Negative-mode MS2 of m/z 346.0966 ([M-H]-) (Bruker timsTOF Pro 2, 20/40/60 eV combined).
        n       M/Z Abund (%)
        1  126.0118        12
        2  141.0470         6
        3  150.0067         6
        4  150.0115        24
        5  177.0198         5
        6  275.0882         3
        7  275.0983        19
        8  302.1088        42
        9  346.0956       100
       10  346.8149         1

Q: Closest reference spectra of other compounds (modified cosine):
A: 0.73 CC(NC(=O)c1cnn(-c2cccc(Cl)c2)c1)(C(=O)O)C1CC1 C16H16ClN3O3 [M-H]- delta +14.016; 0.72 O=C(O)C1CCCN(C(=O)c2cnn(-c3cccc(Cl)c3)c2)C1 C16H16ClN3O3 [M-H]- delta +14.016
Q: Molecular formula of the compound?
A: C17H18ClN3O3
Q: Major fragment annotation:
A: 302.1088 C16H17ClN3O-
Q: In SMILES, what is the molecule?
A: CC1CN(C(=O)c2cnn(-c3ccccc3Cl)c2)CC1(C)C(=O)O
Q: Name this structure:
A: rac-(3R,4R)-1-[1-(2-chlorophenyl)-1H-pyrazole-4-carbonyl]-3,4-dimethylpyrrolidine-3-carboxylic acid
